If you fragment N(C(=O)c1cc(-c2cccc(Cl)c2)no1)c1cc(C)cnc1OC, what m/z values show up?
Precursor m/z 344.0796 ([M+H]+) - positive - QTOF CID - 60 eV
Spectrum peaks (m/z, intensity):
[78.0350,4] C5H4N+, [79.0423,4] C5H5N+, [94.0535,6] C5H6N2+, [105.0456,12] C6H5N2+, [106.0533,7] C6H6N2+, [111.0003,12] C6H4Cl+, [122.0492,5], [123.0004,15], [150.0302,100], [151.0474,5], [165.0669,7], [178.0063,4] C9H5ClNO+
CCS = 190.8
